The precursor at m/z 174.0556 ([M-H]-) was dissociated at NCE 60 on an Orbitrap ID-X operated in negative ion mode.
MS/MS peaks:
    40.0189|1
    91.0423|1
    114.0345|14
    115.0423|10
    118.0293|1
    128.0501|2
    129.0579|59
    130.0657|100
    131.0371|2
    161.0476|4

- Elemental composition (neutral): C10H9NO2
- In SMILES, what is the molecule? Cc1ccc2cc(C(=O)O)[nH]c2c1
